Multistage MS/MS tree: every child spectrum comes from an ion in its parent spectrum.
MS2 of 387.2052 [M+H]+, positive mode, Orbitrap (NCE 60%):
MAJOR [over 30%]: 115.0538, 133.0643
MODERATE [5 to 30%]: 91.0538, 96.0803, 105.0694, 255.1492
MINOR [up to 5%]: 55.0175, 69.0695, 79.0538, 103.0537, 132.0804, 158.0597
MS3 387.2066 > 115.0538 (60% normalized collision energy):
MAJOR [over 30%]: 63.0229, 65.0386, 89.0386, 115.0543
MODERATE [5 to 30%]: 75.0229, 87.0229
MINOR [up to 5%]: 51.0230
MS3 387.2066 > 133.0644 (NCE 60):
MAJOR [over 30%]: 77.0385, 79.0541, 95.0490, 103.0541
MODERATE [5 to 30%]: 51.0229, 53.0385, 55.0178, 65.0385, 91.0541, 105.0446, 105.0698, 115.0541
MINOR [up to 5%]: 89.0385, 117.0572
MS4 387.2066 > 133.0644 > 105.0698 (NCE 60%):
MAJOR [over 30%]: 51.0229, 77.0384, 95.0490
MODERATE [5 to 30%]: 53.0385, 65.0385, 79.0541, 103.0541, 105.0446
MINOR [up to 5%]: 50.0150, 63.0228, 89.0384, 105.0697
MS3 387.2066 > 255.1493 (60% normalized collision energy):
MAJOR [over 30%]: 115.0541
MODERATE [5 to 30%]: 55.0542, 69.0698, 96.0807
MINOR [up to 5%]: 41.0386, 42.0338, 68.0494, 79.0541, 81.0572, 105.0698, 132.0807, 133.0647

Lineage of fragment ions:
C25H27N2O2+ -(C16H20N2O2)-> C9H7+
C25H27N2O2+ -(C16H18N2O)-> C9H9O+ -(CO)-> C8H9+
C25H27N2O2+ -(C9H8O)-> C16H19N2O+
Formula: C25H26N2O2
Smiles: CCC(CC)(C1=NC2c3ccccc3CC2O1)C1=NC2c3ccccc3CC2O1
